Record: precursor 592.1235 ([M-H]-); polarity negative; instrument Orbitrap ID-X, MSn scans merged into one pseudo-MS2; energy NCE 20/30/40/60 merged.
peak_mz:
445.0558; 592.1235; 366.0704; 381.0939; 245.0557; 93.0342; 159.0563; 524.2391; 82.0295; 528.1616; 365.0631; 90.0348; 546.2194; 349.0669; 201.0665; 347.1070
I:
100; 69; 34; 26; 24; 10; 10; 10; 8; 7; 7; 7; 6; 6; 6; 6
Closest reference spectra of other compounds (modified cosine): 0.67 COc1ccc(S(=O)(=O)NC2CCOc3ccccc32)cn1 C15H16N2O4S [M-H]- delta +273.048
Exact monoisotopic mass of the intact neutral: 593.1331
Formula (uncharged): C34H27NO5S2
Q: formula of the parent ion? C34H26NO5S2-
What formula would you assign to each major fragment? 528.1616 C34H26NO3S-, 445.0558 C25H17O4S2-, 381.0939 C25H17O2S-, 366.0704 C24H14O2S-, 365.0631 C24H13O2S-, 93.0342 C6H5O-
Annotation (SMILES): COc1ccc(C(=O)c2ccccc2-c2ccc3c(c2)S(=O)(=O)Cc2cc(C(=O)NCc4ccc(C)cc4)sc2-3)cc1
